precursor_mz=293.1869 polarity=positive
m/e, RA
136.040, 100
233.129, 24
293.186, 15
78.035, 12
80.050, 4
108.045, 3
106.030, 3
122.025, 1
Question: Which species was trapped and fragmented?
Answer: [M+H]+
Question: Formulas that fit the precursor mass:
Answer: C15H29ClO3 (-3.1 ppm), C16H24N2O3 (+3.2 ppm), C14H26F2N2S (+3.9 ppm), C9H21FN8O2 (+8.5 ppm), C16H27ClF2 (+9.2 ppm); 14 CHNOPSFCl formulas within 10 ppm
Question: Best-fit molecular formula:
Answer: C16H24N2O3
Question: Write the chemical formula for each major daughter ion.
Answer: 233.129 C13H17N2O2+; 136.040 C7H6NO2+; 108.045 C6H6NO+; 80.050 C5H6N+; 78.035 C5H4N+
Question: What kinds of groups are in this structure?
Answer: amide; methoxy; pyridine
Question: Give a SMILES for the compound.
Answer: C(CC)OC1CCCN(C(=O)c2cccnc2OC)CC1
Question: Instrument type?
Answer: Bruker timsTOF Pro 2
Question: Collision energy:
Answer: 20/40/60 eV combined
Question: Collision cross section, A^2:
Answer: 167.0
